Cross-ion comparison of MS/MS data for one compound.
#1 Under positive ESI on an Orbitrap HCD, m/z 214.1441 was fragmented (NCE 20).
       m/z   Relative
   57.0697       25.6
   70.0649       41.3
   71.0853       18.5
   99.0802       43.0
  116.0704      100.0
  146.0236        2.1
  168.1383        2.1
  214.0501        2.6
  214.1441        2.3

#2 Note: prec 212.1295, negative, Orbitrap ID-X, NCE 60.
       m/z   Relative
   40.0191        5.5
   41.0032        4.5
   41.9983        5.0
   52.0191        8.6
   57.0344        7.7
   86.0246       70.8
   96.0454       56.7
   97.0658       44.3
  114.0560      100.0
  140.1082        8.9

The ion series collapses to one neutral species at 213.1368 from 214.1441 as [M+H]+; 213.1368 from 212.1295 as [M-H]-.
1. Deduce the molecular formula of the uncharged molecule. C11H19NO3
2. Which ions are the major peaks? from the [M-H]- precursor, 140.1082 C8H14NO-, 114.0560 C5H8NO2-, 97.0658 C6H9O-, 96.0454 C5H6NO-, 86.0246 C3H4NO2-
3. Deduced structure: CC(C)(C)CC(=O)NC1(C(=O)O)CCC1
